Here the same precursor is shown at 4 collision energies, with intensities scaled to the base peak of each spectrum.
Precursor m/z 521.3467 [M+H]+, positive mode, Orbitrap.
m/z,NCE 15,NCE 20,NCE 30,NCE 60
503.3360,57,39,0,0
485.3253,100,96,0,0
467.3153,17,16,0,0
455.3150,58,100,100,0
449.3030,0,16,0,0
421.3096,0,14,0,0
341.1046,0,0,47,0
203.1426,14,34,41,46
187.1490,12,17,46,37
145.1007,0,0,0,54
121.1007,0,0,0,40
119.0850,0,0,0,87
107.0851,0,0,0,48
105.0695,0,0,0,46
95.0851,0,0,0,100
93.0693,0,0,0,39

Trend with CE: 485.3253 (C30H45O5+) dominant early, 95.0851 (C7H11+) dominant late.
{"fragments": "503.3360 C30H47O6+, 485.3253 C30H45O5+, 467.3153 C30H43O4+, 455.3150 C29H43O4+, 449.3030 C30H41O3+, 421.3096 C29H41O2+, 203.1426 C14H19O+, 187.1490 C14H19+", "formula": "C30H48O7", "smiles": "CC1(C)CCC2(C(=O)O)C(O)CC3(C)C(=CCC4C5(C)CC(O)C(O)C(CO)(CO)C5CCC43C)C2C1", "name": "Platicodigenin", "reported_from": "Platycodon grandiflorus"}
